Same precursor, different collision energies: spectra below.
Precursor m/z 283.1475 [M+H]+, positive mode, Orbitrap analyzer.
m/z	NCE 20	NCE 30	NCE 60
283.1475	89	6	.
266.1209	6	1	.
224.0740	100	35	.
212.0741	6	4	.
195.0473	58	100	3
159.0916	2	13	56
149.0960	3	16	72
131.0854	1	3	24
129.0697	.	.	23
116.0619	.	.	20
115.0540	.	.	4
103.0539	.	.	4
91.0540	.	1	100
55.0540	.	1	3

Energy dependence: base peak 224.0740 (C11H14NO2S+) at low CE -> 91.0540 (C7H7+) at high CE.
Formula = C14H22N2O2S
Smiles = CC(N)CCNS(=O)(=O)c1ccc2c(c1)CCCC2
